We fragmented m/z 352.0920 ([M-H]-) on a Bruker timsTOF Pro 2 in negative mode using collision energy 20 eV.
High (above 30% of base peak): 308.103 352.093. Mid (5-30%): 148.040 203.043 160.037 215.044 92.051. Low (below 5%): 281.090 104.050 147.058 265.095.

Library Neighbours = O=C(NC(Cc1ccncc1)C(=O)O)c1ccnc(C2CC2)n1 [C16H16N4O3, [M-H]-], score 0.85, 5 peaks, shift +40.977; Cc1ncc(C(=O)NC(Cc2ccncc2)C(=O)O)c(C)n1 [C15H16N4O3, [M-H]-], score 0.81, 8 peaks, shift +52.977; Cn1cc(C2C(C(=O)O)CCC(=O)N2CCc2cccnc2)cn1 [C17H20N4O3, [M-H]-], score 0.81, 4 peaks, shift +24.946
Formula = C16H14F3N3O3
Precursor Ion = C16H13F3N3O3-
Smiles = c1(CC(NC(=O)c2ccc(C(F)(F)F)nc2C)C(=O)O)ccncc1
